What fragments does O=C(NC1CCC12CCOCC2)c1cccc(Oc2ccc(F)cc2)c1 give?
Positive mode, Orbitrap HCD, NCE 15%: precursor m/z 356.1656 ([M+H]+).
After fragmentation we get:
over 30%:
356.1654
5 to 30%:
81.0697; 125.0960; 215.0504; 232.0768
up to 5%:
79.0541; 107.0854
